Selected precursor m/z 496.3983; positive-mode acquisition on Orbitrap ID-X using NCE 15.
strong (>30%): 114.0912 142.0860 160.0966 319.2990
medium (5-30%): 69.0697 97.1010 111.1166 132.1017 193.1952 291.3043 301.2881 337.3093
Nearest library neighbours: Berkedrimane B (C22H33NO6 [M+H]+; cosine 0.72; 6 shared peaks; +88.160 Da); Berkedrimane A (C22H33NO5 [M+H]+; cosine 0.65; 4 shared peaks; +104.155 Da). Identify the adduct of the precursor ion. [M+H]+. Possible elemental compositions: C23H54N5O4P (-0.6 ppm), C24H54ClN5O3 (-1.0 ppm), C25H49N7O3 (+2.7 ppm), C29H53NO5 (-2.7 ppm), C30H57NS2 (-4.5 ppm); 14 CHNOPSFCl formulas within 5 ppm. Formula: C29H53NO5. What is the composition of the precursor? C29H54NO5+. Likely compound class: Amino acids, peptides, and analogues. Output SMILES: CCCCCCCCCCCC(CC1OC(=O)C1CCCCCC)OC(=O)C(CC(C)C)NC=O. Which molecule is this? orlistat.
